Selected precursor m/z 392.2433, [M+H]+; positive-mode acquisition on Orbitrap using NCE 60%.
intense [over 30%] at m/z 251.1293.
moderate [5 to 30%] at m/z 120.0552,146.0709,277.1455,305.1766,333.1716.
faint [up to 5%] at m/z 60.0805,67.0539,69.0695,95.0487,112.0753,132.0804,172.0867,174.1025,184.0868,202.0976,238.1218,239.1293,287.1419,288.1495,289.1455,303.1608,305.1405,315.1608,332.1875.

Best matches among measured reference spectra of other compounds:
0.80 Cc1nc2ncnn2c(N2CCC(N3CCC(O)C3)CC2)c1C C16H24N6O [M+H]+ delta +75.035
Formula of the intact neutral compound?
C23H29N5O
Which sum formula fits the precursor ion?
C23H30N5O+
Tentative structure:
Cc1ccc(-c2cc3c(N4CCC(C(=O)NC(C)C)CC4)nccn3n2)c(C)c1
Putative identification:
1-[2-(2,4-DIMETHYLPHENYL)PYRAZOLO[1,5-A]PYRAZIN-4-YL]-N-(PROPAN-2-YL)PIPERIDINE-4-CARBOXAMIDE
